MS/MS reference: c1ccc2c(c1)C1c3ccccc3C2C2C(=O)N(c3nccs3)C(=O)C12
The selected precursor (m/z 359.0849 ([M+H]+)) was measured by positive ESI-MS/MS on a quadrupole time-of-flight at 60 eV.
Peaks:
# S (> 30 %)
111.0020 126.9971 153.0127 181.0075
# M (5–30 %)
125.0177 135.0022
# W (≤ 5 %)
81.0451 83.9908 98.0068 101.0176 183.0037
